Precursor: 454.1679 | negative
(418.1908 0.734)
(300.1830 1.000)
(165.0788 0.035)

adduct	[M+Cl]-
formula	C20H29N5O3S
fragments	418.1908 C20H28N5O3S-; 300.1830 C16H22N5O-; 165.0788 C7H9N4O-
rdbe	9
smiles	Cc1cc(NC(=O)CN(C)Cc2ccccc2N(C)C)n(C2CCS(=O)(=O)C2)n1
instrument	Bruker timsTOF Pro 2
collision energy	20 eV
ccs	211.2
